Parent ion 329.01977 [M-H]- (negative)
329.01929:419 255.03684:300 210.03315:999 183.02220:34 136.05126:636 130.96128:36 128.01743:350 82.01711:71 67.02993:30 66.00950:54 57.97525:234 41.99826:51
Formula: C11H14N4O2S3
Smiles: CCSc1nnc(NC(=O)CSc2nc(C)c(C)o2)s1
Instrument: Orbitrap ID-X
Collision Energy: NCE 20/30/60 merged
